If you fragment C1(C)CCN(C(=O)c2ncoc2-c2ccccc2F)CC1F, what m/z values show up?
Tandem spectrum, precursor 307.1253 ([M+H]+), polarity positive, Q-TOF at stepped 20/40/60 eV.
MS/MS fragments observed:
{"ions": [[95.0293,8,"C6H4F+"],[107.0294,17],[123.0245,40],[134.0405,75,"C8H5FN+"],[162.0355,16,"C9H5FNO+"],[190.0306,100,"C10H5FNO2+"],[219.0570,2,"C11H8FN2O2+"],[287.1192,3,"C16H16FN2O2+"],[307.1255,34,"C16H17F2N2O2+"]]}
Collision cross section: 161.2
